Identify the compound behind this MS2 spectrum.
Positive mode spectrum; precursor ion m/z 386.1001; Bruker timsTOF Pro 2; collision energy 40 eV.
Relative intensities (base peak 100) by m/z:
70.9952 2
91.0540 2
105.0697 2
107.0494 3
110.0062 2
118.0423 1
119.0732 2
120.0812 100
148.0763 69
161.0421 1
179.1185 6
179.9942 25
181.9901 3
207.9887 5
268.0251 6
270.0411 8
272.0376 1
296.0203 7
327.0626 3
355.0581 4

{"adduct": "[M+H]+", "formula": "C19H19N3O2S2", "smiles": "n1c(CC(=O)N(C)Cc2ccc(C(=O)NC)cc2)csc1-c1ccsc1"}
